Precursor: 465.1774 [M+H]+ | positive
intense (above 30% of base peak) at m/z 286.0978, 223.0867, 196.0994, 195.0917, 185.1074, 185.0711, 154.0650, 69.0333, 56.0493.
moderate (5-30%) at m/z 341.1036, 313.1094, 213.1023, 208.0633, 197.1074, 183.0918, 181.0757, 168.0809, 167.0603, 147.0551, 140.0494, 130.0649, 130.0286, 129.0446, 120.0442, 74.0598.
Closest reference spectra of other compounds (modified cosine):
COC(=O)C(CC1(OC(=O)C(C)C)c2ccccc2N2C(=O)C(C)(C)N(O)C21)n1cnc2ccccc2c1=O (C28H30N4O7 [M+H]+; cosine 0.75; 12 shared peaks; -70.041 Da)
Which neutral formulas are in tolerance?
C18H38Cl2N2O3S2 (+0.1 ppm), C24H24N4O6 (+1.2 ppm), C13H28F3N8O3PS (+1.4 ppm); 140 CHNOPSFCl formulas within 5 ppm
Which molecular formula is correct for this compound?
C24H24N4O6
In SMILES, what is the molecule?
COC(=O)C(CC1(O)c2ccccc2N2C(=O)C(C)(C)N(O)C21)n1cnc2ccccc2c1=O
Proposed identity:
Tryptoquivaline R
Which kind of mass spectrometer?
Orbitrap ID-X
Collision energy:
NCE 60
